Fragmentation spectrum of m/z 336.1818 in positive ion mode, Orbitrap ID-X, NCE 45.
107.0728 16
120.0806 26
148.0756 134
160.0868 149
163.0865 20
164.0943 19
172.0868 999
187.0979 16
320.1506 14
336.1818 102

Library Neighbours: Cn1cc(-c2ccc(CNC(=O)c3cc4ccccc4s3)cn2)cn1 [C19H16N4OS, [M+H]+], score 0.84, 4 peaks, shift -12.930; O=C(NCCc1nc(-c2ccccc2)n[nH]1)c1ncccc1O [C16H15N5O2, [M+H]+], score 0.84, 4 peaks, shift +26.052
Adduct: [M+H]+
Formula: C19H21N5O
Smiles: CN(C)c1cccc(C(=O)NCc2cc(-c3cccnc3)nn2C)c1
